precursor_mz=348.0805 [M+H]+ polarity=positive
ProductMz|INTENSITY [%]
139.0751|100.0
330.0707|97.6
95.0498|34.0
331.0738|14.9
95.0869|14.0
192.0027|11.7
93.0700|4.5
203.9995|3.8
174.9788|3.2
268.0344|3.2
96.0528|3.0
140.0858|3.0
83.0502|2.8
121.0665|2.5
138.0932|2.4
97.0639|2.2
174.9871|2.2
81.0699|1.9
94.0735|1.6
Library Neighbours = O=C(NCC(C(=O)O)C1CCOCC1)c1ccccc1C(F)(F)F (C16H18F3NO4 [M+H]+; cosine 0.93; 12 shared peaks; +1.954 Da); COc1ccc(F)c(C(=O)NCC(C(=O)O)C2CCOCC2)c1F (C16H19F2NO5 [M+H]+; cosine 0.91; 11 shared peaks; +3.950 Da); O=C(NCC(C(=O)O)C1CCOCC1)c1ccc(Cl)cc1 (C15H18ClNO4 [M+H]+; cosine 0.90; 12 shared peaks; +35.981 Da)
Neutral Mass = 347.0736
Candidate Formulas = C11H21Cl2FN3O2P (-0.1 ppm), C15H16ClF2NO4 (-1.1 ppm), C11H9N9O5 (+1.6 ppm), C13H15ClF5NO2 (+6.0 ppm), C9H19Cl2N5O5 (-8.9 ppm); 102 CHNOPSFCl formulas within 10 ppm
Formula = C15H16ClF2NO4
Fragments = 330.0707 C15H15ClF2NO3+; 192.0027 C7H5ClF2NO+; 139.0751 C8H11O2+; 95.0869 C7H11+; 93.0700 C7H9+
Neutral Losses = H2O (water) to 330.0707
Rdbe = 7
Groups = carboxylic acid; amide; benzene ring; aryl fluoride; aryl chloride
Name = 3-[(2-chloro-4,5-difluorophenyl)formamido]-2-(oxan-4-yl)propanoic acid
Smiles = O=C(NCC(C(=O)O)C1CCOCC1)c1cc(F)c(F)cc1Cl
Instrument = Bruker timsTOF Pro 2
Collision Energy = 20 eV
Ccs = 249.0
